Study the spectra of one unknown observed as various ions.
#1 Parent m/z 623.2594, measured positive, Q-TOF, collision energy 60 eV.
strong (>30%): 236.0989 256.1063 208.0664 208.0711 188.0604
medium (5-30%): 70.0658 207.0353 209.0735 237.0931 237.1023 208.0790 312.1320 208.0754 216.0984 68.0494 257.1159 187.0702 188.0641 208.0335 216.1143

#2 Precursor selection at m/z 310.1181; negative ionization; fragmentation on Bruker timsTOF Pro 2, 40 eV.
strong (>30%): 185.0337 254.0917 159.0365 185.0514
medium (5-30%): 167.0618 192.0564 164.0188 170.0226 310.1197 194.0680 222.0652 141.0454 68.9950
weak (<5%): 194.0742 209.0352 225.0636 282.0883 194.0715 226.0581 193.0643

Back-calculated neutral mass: 311.1261 from 623.2594 as [2M+H]+; 311.1254 from 310.1181 as [M-H]-.
Formula: C15H16F3N3O
Fragments: from the [M-H]- precursor, 254.0917 C12H11F3N3-, 192.0564 C12H6N3-, 185.0337 C8H4F3N2-, 167.0618 C11H7N2-, 159.0365 C9H4FN2-
Smiles: C1(Nc2cc(C#N)ccc2C(F)(F)F)CCN(C(=O)CC)C1
